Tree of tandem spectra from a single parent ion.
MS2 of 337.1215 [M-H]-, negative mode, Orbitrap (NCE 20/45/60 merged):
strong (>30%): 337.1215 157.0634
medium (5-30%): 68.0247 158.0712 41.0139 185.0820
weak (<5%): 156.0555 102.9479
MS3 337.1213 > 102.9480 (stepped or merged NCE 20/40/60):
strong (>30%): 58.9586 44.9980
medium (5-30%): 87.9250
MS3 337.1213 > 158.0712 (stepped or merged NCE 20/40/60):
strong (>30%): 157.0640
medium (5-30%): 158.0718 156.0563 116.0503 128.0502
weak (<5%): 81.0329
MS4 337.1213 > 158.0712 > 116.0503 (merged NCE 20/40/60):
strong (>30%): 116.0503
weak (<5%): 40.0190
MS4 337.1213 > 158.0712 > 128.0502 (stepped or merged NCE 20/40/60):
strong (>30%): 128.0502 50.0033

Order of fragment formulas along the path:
C19H18ClN4- -(C10H10ClN)-> C9H8N3- -(CH2N2)-> C8H6N-
C19H18ClN4- -(C10H10ClN)-> C9H8N3- -(H2N2)-> C9H6N-
{"formula": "C19H19ClN4", "smiles": "Clc1cccc(C2(CNC(c3ccccc3)c3ncn[nH]3)CC2)c1"}
